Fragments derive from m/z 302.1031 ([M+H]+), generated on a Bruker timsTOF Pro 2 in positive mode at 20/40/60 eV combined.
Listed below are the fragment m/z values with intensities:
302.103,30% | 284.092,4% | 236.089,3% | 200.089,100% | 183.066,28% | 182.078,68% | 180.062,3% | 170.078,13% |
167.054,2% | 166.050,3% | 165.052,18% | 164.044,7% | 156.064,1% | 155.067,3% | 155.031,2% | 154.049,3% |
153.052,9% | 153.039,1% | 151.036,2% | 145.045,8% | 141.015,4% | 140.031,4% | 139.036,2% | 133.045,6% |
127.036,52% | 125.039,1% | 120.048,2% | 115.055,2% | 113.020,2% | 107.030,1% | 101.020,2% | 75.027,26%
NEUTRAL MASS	301.0948
FORMULA	C14H17F2NO2S
SMILES	CSC(C)C(=O)NC1CCOC1c1ccc(F)c(F)c1
NAME	rac-N-[(2R,3S)-2-(3,4-difluorophenyl)oxolan-3-yl]-2-(methylsulfanyl)propanamide
